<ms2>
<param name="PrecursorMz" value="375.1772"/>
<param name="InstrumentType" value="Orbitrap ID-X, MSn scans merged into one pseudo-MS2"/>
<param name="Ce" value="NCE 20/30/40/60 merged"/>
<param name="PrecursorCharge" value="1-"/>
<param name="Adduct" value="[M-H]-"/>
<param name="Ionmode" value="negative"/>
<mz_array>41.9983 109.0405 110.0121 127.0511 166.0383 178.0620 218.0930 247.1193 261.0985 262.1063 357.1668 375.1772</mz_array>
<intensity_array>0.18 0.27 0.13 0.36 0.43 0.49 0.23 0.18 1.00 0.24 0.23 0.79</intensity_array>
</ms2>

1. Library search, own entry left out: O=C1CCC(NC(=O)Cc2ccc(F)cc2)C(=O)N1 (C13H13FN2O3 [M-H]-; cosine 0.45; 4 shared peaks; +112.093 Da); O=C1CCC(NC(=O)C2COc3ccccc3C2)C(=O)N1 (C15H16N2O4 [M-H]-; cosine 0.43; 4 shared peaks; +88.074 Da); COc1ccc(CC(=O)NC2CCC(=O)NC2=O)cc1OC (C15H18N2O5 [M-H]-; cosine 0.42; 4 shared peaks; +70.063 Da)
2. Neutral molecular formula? C17H24N6O4
3. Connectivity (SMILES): Cn1cncc1CC(NC(=O)C1CCC(=O)N1)C(=O)N1CCCC1C(N)=O
4. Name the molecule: L-Prolinamide,5-oxo-L-prolyl-3-methyl-L-histidyl-
